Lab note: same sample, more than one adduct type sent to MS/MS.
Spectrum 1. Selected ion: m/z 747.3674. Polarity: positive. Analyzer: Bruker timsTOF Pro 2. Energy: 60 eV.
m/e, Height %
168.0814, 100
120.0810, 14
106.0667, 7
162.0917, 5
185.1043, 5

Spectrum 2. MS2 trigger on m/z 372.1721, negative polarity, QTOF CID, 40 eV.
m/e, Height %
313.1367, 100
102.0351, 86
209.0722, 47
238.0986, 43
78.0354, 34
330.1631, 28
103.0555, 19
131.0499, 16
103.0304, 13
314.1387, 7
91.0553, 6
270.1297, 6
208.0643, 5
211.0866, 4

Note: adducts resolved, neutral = 373.1801 from 747.3674 as [2M+H]+; 373.1794 from 372.1721 as [M-H]-.
formula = C23H23N3O2
fragments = from the [M-H]- precursor, 313.1367 C21H17N2O-, 238.0986 C14H12N3O-, 209.0722 C13H9N2O-, 102.0351 C7H4N-, 78.0354 C5H4N-
smiles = CC(=O)NC(Cc1ccccc1)C(=O)NC(c1ccccc1)c1cccnc1
name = (2S)-2-acetamido-3-phenyl-N-[phenyl(pyridin-3-yl)methyl]propanamide
